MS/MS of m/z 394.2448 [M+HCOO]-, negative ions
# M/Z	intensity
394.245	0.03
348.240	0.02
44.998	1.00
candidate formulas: C13H32ClN9 (-0.9 ppm), C18H39NOS2 (-2.0 ppm), C18H31N5O2 (-3.4 ppm), C16H30F3N5 (+3.6 ppm); 6 CHNOPSFCl formulas within 5 ppm
formula: C18H31N5O2
smiles: CC1Nc2ccnn2C(C)C1CCC(=O)NCC(C)N1CCOCC1
instrument: Orbitrap ID-X
collision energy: NCE 15%
